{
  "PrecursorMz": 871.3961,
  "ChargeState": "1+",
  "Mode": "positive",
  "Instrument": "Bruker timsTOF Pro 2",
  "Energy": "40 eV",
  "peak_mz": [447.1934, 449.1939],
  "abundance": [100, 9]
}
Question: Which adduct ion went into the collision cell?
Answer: [2M+Na]+
Question: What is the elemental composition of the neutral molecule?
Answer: C21H32N2O5S
